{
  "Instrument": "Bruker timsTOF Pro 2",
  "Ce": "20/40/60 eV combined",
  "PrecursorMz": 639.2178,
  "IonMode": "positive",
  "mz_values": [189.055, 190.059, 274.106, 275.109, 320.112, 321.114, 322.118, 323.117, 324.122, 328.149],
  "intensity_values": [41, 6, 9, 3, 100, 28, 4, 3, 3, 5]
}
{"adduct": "[2M+H]+", "neutral_mass": "319.1056", "precursor_ion": "C32H35N2O12+", "formula": "C16H17NO6", "groups": "carboxylic acid, amide, methoxy, benzene ring, morpholine, furan", "smiles": "COc1cccc2c(C)c(C(=O)N3CCOCC3C(=O)O)oc12"}
